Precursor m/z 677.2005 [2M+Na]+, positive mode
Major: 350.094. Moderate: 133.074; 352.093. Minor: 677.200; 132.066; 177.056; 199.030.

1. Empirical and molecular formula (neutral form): C14H18FN3O3S
2. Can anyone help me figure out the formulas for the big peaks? 350.094 C14H18FN3NaO3S+; 133.074 C6H10N2Na+
3. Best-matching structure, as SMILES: COc1cc(F)ccc1N(C)S(=O)(=O)c1cn(C(C)C)cn1
4. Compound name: N-(4-fluoro-2-methoxyphenyl)-N-methyl-1-(propan-2-yl)-1H-imidazole-4-sulfonamide
5. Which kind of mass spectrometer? Bruker timsTOF Pro 2
6. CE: stepped 20/40/60 eV
7. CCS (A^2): 240.6
